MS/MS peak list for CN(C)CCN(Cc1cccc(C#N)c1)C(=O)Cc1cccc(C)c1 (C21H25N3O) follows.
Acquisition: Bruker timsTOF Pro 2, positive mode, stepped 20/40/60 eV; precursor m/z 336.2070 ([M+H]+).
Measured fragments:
89.039 7
105.071 4
116.050 42
190.066 2
205.089 3
220.113 18
291.151 100
336.208 10
